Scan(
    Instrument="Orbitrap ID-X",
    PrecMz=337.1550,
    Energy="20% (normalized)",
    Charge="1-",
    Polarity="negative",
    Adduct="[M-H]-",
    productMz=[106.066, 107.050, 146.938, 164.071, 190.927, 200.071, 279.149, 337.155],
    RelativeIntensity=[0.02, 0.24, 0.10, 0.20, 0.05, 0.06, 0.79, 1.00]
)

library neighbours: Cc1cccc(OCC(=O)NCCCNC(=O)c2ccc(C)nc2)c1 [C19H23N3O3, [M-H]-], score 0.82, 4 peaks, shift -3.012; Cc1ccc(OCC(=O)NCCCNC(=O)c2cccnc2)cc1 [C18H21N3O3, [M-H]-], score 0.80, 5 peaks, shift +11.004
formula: C20H22N2O3
fragments: 279.149 C18H19N2O-, 200.071 C12H10NO2-, 164.071 C9H10NO2-, 107.050 C7H7O-
smiles: Cc1ccccc1OCC(=O)NCC1CC(=O)N(c2ccccc2)C1
